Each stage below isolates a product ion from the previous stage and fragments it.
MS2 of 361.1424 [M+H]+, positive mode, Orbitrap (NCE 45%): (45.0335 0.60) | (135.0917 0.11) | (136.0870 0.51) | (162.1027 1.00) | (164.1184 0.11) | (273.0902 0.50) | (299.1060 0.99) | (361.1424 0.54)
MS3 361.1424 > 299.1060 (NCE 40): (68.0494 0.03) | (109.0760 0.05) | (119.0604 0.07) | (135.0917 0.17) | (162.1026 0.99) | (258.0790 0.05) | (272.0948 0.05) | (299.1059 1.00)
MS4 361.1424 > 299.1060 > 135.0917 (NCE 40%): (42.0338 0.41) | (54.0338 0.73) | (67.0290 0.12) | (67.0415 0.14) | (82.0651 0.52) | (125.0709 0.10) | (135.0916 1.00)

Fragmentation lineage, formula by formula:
C18H22ClN4O2+ -(C2H6O2)-> C16H16ClN4+
- what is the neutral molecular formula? C18H21ClN4O2
- What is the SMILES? Cc1cc(NCCOCCO)n2nc(-c3ccc(Cl)cc3)c(C)c2n1
